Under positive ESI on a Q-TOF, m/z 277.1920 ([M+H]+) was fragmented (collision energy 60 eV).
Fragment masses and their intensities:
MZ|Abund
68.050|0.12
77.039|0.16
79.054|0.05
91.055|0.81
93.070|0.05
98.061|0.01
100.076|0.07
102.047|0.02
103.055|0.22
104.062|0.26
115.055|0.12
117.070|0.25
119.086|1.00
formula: C16H24N2O2
smiles: COC1CNC(C(=O)N(C)Cc2cc(C)ccc2C)C1
